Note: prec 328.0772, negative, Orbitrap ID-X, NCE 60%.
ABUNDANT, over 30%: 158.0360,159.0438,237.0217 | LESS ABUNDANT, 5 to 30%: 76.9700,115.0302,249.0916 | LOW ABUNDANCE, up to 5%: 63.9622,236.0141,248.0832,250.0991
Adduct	[M-H]-
Formula	C16H15N3O3S
Smiles	CS(=O)(=O)Nc1ccc2ncn(Cc3ccccc3)c(=O)c2c1
Name	N-(3-benzyl-4-oxo-3,4-dihydroquinazolin-6-yl)methanesulfonamide
